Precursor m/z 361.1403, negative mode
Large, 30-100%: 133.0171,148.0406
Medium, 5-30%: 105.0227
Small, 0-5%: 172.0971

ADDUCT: [M-H]-
NEUTRAL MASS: 362.1478
FORMULA: C18H22N2O6
GROUPS: carboxylic acid; amide; methoxy; nitrile; benzene ring
SMILES: COc1cc(C#N)ccc1OCC(=O)N(CCC(=O)O)C1CCOCC1
INSTRUMENT: Bruker timsTOF Pro 2
COLLISION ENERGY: 40 eV
CCS: 189.0
